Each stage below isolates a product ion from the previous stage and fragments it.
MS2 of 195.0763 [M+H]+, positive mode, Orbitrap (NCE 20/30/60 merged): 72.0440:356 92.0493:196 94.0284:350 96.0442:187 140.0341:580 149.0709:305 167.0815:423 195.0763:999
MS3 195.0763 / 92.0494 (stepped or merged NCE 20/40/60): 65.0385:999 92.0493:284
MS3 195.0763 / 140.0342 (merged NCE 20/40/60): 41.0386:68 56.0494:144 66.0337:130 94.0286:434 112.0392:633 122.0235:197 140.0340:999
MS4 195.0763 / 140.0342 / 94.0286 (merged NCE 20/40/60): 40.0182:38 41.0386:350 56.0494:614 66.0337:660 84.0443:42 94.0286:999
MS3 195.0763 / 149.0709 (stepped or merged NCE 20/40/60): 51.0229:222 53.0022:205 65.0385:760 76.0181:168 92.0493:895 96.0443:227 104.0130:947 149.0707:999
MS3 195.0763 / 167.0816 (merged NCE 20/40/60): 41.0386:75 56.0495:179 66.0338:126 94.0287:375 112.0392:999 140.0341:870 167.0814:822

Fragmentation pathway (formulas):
C9H11N2O3+, minus C3H5NO3 gives C6H6N+
C9H11N2O3+, minus C3H5N gives C6H6NO3+, minus CH2O2 gives C5H4NO+
C9H11N2O3+, minus CH2O2 gives C8H9N2O+
C9H11N2O3+, minus CO gives C8H11N2O2+
Formula	C9H10N2O3
Smiles	CN(C)C(=O)c1cccc(C(=O)O)n1
